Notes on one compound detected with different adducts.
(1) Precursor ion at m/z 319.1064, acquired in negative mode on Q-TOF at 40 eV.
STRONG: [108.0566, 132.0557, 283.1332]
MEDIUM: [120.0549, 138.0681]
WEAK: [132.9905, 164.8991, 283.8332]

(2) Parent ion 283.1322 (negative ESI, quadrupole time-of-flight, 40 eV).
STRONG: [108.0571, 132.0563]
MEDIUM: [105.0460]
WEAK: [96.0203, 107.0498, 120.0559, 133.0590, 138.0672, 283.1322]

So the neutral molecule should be 284.1370 from 319.1064 as [M+Cl]-, 284.1395 from 283.1322 as [M-H]-.
- Neutral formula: C14H16N6O
- Note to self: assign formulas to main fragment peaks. from the [M-H]- precursor, 132.0563 C7H6N3-, 120.0559 C6H6N3-, 108.0571 C5H6N3-, 105.0460 C6H5N2-, 96.0203 C3H2N3O-
- Which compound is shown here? 3-methyl-6-({[(2S,3S)-2-(1H-1,2,4-triazol-5-yl)oxolan-3-yl]methyl}amino)pyridine-2-carbonitrile
- What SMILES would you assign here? Cc1ccc(NCC2CCOC2c2ncn[nH]2)nc1C#N
